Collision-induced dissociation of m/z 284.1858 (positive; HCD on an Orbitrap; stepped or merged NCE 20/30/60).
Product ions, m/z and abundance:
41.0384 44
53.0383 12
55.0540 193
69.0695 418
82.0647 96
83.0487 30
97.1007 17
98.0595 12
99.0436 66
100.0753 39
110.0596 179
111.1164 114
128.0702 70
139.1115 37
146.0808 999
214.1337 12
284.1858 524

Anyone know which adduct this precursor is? [M+H]+. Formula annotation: C15H25NO4. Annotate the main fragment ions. 146.0808 C6H12NO3+; 128.0702 C6H10NO2+; 111.1164 C8H15+; 110.0596 C6H8NO+; 99.0436 C5H7O2+; 82.0647 C5H8N+; 69.0695 C5H9+; 55.0540 C4H7+. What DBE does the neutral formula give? 4. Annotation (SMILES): O=C(CC1CCCCCC1)N1CCC(O)(C(=O)O)CC1.
